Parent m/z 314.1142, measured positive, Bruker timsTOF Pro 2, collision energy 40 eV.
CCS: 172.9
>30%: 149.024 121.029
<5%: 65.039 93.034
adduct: [M+H]+
neutral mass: 313.1063
formula: C16H15N3O4
groups: carboxylic acid, amide, benzene ring, pyrrolidine
smiles: Cc1noc(C23CC(CN2C(=O)c2cccc(C(=O)O)c2)C3)n1
